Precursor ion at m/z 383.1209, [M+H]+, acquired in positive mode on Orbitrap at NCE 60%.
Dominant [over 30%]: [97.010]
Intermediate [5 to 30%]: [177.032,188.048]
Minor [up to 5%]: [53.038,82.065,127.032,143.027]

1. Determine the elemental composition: C16H22N4O3S2
2. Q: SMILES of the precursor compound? CCn1cnc(S(=O)(=O)N2CCC(C(=O)NCc3cccs3)CC2)c1
3. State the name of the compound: 1-[(1-ETHYL-1H-IMIDAZOL-4-YL)SULFONYL]-N-[(THIOPHEN-2-YL)METHYL]PIPERIDINE-4-CARBOXAMIDE
